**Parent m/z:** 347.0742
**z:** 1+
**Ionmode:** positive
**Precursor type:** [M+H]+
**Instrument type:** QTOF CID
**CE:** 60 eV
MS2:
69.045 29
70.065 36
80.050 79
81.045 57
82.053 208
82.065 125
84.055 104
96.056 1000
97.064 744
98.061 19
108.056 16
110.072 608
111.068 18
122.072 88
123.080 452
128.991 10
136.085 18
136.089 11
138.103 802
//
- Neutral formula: C13H16ClFN4O2S
- Fragmentation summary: 138.103 C7H12N3+; 122.072 C6H8N3+; 96.056 C4H6N3+; 84.055 C3H6N3+; 81.045 C4H5N2+; 70.065 C4H8N+
- What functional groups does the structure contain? sulfonamide, benzene ring, aryl fluoride, aryl chloride
- Structural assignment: Cc1nnc(C(NS(=O)(=O)c2c(F)cccc2Cl)C(C)C)[nH]1
